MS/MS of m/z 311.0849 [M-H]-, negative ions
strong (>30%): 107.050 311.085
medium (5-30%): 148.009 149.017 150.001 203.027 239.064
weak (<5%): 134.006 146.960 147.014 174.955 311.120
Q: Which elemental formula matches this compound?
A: C17H16N2O2S
Q: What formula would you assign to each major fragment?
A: 239.064 C14H11N2S-, 203.027 C10H7N2OS-, 149.017 C7H5N2S-, 148.009 C7H4N2S-, 107.050 C7H7O-
Q: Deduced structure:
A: Cc1ccccc1OC(C)C(=O)Nc1nc2ccccc2s1
Q: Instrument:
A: Orbitrap ID-X
Q: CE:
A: stepped or merged NCE 20/45/60
